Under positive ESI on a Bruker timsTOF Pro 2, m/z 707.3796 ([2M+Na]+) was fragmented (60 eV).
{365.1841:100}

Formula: C20H26N2O3
